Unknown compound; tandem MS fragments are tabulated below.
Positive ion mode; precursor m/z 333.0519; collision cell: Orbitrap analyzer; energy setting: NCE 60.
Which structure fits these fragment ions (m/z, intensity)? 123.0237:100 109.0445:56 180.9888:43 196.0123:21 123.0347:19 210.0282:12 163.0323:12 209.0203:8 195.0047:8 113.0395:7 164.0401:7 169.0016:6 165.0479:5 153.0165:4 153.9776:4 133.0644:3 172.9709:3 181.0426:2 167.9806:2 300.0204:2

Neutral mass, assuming [M+H]+: 333.0519 - 1.0073 = 332.0446 Da.
Formula: C16H13FN2OS2, -2.1 ppm, RDBE 11 (one of 56 candidates at 5 ppm).
So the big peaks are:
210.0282 C9H10N2S2+, loss of C7H4FO
209.0203 C9H9N2S2+, loss of C7H5FO
196.0123 C8H8N2S2+, loss of C8H6FO
195.0047 C8H7N2S2+, loss of C8H7FO
180.9888 C7H5N2S2+, loss of C9H9FO
164.0401 C8H8N2S+, loss of C8H6FOS
163.0323 C8H7N2S+, loss of C8H7FOS
123.0237 C7H4FO+, loss of C9H10N2S2
109.0445 C7H6F+, loss of C9H8N2OS2; fluorobenzyl
Substructures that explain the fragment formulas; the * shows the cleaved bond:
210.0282 *CSc1ncnc2sc(CC)cc12
209.0203 *CSc1ncnc2sc(CC)cc12
196.0123 *Sc1ncnc2sc(CC)cc12
195.0047 *Sc1ncnc2sc(CC)cc12
Best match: CCc1cc2c(SCC(=O)c3ccc(F)cc3)ncnc2s1 [C16H13FN2OS2]
